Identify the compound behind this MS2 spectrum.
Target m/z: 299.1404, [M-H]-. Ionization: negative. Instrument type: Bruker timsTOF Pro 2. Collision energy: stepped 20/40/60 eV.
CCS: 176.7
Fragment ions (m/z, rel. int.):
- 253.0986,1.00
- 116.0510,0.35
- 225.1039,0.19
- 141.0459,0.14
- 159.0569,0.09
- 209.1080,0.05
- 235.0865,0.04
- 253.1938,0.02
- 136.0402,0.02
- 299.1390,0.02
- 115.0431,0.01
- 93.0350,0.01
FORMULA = C17H20N2O3
SMILES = CCOC(=O)C1(NC(=O)c2cc3ccccc3[nH]2)CCCC1
